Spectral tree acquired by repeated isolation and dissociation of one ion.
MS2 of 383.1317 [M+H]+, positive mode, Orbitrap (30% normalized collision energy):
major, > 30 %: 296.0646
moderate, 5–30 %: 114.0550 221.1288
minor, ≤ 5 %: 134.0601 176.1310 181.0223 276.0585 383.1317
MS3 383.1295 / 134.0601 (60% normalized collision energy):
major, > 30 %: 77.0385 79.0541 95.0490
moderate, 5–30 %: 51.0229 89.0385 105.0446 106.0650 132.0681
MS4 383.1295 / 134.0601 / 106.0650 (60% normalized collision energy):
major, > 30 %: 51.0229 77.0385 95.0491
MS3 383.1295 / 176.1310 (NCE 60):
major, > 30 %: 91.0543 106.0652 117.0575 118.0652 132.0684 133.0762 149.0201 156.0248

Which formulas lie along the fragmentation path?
C17H18F3N4O3+, minus C9H10F3N3O2 gives C8H8NO+, minus CO gives C7H8N+
C17H18F3N4O3+, minus C6H2F3N2O3 gives C11H16N2+
Formula: C17H17F3N4O3
Smiles: Cc1c(NC(=O)c2cc(C(F)(F)F)[nH]n2)cccc1C(=O)N1CCOCC1
